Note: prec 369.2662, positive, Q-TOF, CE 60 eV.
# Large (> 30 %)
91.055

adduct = [M+H]+
neutral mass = 368.2576
formula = C22H32N4O
precursor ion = C22H33N4O+
diagnostic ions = 91.055 = benzyl/tropylium
smiles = CN(C(=O)NCCc1nccn1Cc1ccccc1)C1CCC(C)(C)CC1
